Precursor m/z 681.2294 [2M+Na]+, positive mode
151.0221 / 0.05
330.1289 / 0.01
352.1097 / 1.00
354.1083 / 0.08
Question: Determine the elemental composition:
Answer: C17H19N3O2S
Question: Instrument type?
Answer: Bruker timsTOF Pro 2
Question: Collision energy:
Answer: 40 eV
Question: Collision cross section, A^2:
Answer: 255.6
